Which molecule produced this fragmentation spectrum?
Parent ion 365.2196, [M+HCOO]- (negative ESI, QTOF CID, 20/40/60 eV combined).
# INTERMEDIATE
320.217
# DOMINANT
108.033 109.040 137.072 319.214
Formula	C17H28N4O2
Smiles	CCOc1ncccc1NC(=O)NC1CC(C)(C)NC(C)(C)C1
